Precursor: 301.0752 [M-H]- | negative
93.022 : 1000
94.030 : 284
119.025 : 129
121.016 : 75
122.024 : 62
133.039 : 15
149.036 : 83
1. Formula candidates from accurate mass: C16H15ClN2O2 (+0.9 ppm), C14H11F5N2 (-5.8 ppm), C9H17F2N2O5P (-6.1 ppm), C13H15FO7 (+7.6 ppm), C9H20ClN2O5P (+8.7 ppm); 55 CHNOPSFCl formulas within 10 ppm
2. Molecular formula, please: C16H15ClN2O2
3. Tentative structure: O=C(c1ccc(O)nc1)N1CCCC1c1ccc(Cl)cc1
4. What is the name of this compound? 5-[2-(4-chlorophenyl)pyrrolidine-1-carbonyl]pyridin-2-ol
5. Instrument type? Bruker timsTOF Pro 2
6. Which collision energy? 60 eV
7. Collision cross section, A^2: 177.8
